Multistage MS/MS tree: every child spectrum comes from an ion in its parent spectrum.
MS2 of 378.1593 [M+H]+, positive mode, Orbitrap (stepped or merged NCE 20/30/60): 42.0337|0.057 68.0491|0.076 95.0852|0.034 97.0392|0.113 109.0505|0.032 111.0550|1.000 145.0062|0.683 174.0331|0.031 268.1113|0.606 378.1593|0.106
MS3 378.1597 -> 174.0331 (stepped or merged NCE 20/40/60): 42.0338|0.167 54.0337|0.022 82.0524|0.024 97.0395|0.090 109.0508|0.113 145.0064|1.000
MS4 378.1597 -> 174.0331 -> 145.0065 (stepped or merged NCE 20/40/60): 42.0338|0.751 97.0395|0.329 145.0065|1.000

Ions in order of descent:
C17H24N5O3S+ -(C12H16N2O)-> C5H8N3O2S+ -(CH3N)-> C4H5N2O2S+
{"formula": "C17H23N5O3S", "smiles": "Cc1ccnc(OCC23CCCC2CN(S(=O)(=O)c2cnn(C)c2)C3)n1"}
